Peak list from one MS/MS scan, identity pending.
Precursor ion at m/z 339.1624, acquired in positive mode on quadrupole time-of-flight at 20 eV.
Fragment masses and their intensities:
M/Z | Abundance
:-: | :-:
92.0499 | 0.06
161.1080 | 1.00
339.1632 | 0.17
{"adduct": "[M+H]+", "neutral_mass": "338.1543", "precursor_ion": "C19H20FN4O+", "fragments": "92.0499 C6H6N+", "formula": "C19H19FN4O", "rdbe": "12", "groups": "tertiary amine, benzene ring, pyridine, aryl fluoride", "smiles": "c1cc(F)c(C)cc1-c1noc(CN(Cc2cccnc2)C2CC2)n1"}
